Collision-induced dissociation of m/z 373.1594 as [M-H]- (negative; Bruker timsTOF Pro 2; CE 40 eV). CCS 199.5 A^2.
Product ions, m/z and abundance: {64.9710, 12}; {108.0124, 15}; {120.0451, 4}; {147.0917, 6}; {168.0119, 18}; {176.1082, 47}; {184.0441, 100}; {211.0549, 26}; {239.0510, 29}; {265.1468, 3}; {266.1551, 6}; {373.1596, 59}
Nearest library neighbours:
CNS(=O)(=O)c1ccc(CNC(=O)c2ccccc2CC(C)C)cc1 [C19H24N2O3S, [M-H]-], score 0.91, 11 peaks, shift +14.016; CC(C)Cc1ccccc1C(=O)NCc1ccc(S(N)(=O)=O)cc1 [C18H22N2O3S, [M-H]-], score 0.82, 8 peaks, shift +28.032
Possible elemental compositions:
C18H20F2N6O (0.0 ppm), C20H26N2O3S (+0.7 ppm), C15H33Cl2N2O2P (+2.7 ppm); 88 CHNOPSFCl formulas within 10 ppm
Formula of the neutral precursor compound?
C20H26N2O3S
MS2 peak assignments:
211.0549 C9H11N2O2S-, 184.0441 C8H10NO2S-, 176.1082 C11H14NO-, 168.0119 C7H6NO2S-, 108.0124 C2H6NO2S-
Translate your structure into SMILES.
c1(C(=O)NCc2ccc(S(=O)(=O)NCC)cc2)ccccc1CC(C)C
